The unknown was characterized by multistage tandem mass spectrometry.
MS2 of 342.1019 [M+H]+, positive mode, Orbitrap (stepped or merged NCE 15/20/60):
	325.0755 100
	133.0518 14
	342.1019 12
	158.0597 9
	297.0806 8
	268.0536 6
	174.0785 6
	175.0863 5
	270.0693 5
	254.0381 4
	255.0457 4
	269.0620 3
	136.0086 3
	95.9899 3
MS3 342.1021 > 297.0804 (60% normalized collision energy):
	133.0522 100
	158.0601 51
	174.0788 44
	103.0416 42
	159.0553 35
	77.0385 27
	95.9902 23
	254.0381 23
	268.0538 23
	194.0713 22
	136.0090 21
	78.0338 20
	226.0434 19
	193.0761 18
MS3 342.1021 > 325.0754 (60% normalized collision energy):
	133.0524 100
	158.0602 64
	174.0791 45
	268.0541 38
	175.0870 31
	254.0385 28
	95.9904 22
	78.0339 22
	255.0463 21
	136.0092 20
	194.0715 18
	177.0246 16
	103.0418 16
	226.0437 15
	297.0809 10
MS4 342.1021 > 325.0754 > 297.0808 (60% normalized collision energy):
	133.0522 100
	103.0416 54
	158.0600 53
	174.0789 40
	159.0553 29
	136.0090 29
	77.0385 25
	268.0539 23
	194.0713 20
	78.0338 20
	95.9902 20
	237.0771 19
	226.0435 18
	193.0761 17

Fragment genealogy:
C16H16N5O2S+ -(CH3NO)-> C15H13N4OS+
C16H16N5O2S+ -(H3N)-> C16H13N4O2S+ -(CO)-> C15H13N4OS+
1. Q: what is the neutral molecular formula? C16H15N5O2S
2. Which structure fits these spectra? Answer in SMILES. COc1ccc(-c2ccnn2-c2ccc(SCC(N)=O)nn2)cc1
